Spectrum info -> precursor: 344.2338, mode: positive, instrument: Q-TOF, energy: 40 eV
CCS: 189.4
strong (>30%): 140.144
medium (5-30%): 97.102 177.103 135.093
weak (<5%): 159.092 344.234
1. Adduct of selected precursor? [M+H]+
2. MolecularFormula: C20H29N3O2
3. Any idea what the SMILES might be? CC1CC(=O)Nc2ccccc2N1C(=O)CN(C)CC1CCCCC1
